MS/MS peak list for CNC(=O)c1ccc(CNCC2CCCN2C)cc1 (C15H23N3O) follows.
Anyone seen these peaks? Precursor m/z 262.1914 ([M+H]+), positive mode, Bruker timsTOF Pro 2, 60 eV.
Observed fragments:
68.0496[9%] (C4H6N+)
70.0654[60%] (C4H8N+)
77.0383[2%] (C6H5+)
80.0501[8%] (C5H6N+)
81.0575[5%] (C5H7N+)
82.0654[12%] (C5H8N+)
83.0734[8%] (C5H9N+)
84.0804[4%] (C5H10N+)
89.0388[4%] (C7H5+)
90.0463[6%] (C7H6+)
91.0544[5%] (C7H7+)
96.0804[19%] (C6H10N+)
98.0967[100%] (C6H12N+)
107.0472[2%] (C7H7O+)
119.0738[3%] (C8H9N+)
120.0813[31%] (C8H10N+)
